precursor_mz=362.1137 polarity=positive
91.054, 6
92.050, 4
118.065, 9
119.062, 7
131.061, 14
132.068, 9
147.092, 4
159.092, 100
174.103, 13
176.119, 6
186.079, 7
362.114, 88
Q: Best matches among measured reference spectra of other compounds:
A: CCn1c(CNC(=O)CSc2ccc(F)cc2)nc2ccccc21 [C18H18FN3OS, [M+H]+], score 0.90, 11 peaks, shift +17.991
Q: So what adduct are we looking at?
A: [M+H]+
Q: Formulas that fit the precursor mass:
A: C14H29Cl2NOS2 (-0.9 ppm), C18H17F2N3OS (+1.1 ppm), C18H20NO5P (-4.1 ppm), C12H19F4N3O3S (-5.3 ppm), C16H25ClNO2PS (+8.9 ppm); 99 CHNOPSFCl formulas within 10 ppm
Q: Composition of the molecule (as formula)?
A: C18H17F2N3OS
Q: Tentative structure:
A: C(C)n1c(CNC(=O)CSc2cc(F)ccc2F)nc2ccccc21
Q: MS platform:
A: Bruker timsTOF Pro 2
Q: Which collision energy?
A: 20/40/60 eV combined
Q: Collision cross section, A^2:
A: 176.9
